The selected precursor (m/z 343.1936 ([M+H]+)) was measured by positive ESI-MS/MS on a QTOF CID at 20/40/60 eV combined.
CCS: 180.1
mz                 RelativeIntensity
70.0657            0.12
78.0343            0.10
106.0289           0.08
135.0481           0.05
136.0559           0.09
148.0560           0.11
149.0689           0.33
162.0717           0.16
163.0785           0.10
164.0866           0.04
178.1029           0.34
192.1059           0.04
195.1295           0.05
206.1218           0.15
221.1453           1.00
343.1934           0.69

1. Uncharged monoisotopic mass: 342.1856
2. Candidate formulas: C19H23FN4O (+2.1 ppm), C17H28FN2O2P (-2.7 ppm), C16H33ClFO2P (-8.0 ppm); 42 CHNOPSFCl formulas within 10 ppm
3. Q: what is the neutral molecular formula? C19H23FN4O
4. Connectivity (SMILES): CC(NC(=O)c1ccccn1)c1cc(F)ccc1N1CCN(C)CC1
